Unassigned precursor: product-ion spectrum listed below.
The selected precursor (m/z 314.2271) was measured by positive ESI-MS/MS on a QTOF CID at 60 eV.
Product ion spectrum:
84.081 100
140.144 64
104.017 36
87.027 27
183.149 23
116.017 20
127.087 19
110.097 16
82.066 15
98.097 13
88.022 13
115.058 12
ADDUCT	[M+H]+
NEUTRAL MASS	313.2188
PRECURSOR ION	C16H32N3OS+
FRAGMENTS	183.149 C10H19N2O+; 140.144 C9H18N+; 127.087 C6H11N2O+; 116.017 C4H6NOS+; 110.097 C7H12N+; 104.017 C3H6NOS+; 87.027 C4H7S+; 84.081 C5H10N+
DIAGNOSTIC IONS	84.081 = tetrahydropyridinium (piperidine type)
FORMULA	C16H31N3OS
RDBE	3
GROUPS	tertiary amine; urea; thioether; piperidine
SMILES	N1(C(=O)NC2CCN(CC(C)C)CC2)CCSC(CC)C1
